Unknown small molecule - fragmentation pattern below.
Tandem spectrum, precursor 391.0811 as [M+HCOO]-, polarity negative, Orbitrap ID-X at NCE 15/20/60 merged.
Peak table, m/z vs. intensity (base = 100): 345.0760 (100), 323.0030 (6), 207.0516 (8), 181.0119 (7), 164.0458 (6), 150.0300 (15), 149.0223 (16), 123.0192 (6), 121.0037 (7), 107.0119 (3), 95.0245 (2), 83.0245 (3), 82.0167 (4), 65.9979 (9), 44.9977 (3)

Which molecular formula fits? C16H15ClN4O3
Compound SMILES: Cc1noc2ncn(CC(=O)NCCc3ccccc3Cl)c(=O)c12
Proposed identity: N-[2-(2-CHLOROPHENYL)ETHYL]-2-{3-METHYL-4-OXO-4H,5H-[1,2]OXAZOLO[5,4-D]PYRIMIDIN-5-YL}ACETAMIDE
